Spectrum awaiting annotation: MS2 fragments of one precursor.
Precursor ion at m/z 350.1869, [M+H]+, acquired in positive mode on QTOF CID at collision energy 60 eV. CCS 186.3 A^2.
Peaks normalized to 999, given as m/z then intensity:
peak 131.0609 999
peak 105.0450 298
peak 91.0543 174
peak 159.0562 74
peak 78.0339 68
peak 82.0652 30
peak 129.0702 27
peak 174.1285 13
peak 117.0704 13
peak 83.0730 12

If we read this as [M+H]+, the neutral should be 350.1869 - 1.0073 = 349.1796 Da.
41 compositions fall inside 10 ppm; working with C21H23N3O2 (+1.7 ppm; RDBE 12).
Breaking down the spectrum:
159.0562 C9H7N2O+, loss of C12H17NO
131.0609 C8H7N2+, loss of C13H17NO2
91.0543 C7H7+, loss of C14H17N3O2
78.0339 C5H4N+, loss of C16H20N2O2
Fragment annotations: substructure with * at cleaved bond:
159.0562 *C(=O)Cc1cn2ccccc2n1
131.0609 *Cc1cn2ccccc2n1
Compound: 1-[3-(hydroxymethyl)-3-phenylpiperidin-1-yl]-2-{imidazo[1,2-a]pyridin-2-yl}ethan-1-one. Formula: C21H23N3O2. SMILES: O=C(Cc1cn2ccccc2n1)N1CCCC(CO)(c2ccccc2)C1.
